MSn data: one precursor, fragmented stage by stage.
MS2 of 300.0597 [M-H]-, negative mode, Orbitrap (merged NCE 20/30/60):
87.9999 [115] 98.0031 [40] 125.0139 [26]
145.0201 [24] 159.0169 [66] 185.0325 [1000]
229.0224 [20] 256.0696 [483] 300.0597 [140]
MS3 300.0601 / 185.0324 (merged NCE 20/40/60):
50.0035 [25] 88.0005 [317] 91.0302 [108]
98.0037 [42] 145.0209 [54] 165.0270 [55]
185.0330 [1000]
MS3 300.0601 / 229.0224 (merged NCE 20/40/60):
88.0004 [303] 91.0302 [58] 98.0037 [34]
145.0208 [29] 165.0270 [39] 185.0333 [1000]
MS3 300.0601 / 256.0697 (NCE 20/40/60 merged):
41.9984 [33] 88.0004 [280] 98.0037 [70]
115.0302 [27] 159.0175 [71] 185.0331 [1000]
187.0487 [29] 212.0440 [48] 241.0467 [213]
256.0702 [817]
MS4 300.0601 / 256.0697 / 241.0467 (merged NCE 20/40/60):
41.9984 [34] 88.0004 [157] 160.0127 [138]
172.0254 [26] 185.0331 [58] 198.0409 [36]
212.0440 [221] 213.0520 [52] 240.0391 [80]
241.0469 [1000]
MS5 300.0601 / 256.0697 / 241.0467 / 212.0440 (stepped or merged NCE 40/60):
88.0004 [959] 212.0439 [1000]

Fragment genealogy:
C12H9F3N3O3-, minus C4H5NO3 gives C8H4F3N2-
C12H9F3N3O3-, minus CO2 gives C11H9F3N3O-, minus CH3 gives C10H6F3N3O-, minus CHO gives C9H5F3N3-
{"formula": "C12H10F3N3O3", "smiles": "CC(NC(=O)c1ccn2cc(C(F)(F)F)nc2c1)C(=O)O"}
